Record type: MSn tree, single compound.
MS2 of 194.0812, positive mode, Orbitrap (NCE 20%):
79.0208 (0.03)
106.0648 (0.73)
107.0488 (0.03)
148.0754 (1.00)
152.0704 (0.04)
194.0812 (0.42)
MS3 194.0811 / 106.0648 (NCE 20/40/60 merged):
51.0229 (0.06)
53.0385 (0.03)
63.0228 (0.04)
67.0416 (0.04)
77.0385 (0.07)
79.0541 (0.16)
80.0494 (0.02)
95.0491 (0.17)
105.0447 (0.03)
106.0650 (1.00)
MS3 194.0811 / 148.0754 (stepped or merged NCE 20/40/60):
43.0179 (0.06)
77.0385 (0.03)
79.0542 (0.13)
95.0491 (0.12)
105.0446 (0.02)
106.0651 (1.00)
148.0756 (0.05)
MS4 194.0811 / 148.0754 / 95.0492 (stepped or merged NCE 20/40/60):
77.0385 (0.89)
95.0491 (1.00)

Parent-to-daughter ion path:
C10H12NO3+, minus C3H4O3 gives C7H8N+
C10H12NO3+, minus CH2O2 gives C9H10NO+, minus C3H3N gives C6H7O+
PRECURSOR_TYPE: [M+H]+
What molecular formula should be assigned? C10H11NO3
Molecule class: Benzene and substituted derivatives
Give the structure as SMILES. CC(=O)Nc1ccc(CC(=O)O)cc1
What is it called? actarit
